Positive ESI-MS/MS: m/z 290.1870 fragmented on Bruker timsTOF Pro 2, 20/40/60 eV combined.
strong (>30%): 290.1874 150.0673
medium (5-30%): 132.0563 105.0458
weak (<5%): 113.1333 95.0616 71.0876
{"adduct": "[M+H]+", "formula": "C16H23N3O2", "fragments": "150.0673 C7H8N3O+; 132.0563 C7H6N3+; 105.0458 C6H5N2+; 71.0876 C5H11+", "groups": "pyridine", "smiles": "CCCC(CC(C)C)c1nc(-c2ccc(C)[nH]c2=O)no1"}
